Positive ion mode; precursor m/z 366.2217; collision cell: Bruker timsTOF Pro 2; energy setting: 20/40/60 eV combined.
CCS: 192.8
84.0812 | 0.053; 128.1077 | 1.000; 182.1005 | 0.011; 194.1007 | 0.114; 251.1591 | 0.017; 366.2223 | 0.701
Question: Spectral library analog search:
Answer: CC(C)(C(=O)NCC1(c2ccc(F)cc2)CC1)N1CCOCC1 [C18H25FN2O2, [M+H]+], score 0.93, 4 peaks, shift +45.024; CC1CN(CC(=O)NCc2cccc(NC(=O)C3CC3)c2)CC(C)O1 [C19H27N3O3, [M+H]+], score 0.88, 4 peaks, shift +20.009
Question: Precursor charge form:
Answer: [M+H]+
Question: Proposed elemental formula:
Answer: C19H31N3O2S
Question: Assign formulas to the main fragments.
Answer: 194.1007 C11H16NS+, 128.1077 C7H14NO+, 84.0812 C5H10N+
Question: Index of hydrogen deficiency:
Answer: 6
Question: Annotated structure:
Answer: CC(C)(C(=O)NCCc1nc(C2CCCCC2)cs1)N1CCOCC1
